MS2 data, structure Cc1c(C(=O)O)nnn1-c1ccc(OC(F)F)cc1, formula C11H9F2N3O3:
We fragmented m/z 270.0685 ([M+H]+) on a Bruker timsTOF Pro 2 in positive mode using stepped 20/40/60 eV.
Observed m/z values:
# big peaks, > 30 %
184.058 224.053
# mid-size peaks, 5–30 %
91.055 95.030 [C6H4F+] 117.058 118.065 128.050 146.061 156.045 157.053 174.056 196.058 252.058 [C11H8F2N3O2+] 270.069 [C11H10F2N3O3+]
# small peaks, ≤ 5 %
75.023 [C6H3+] 119.050 130.065 143.031 [C7H5F2O+] 145.053 204.046
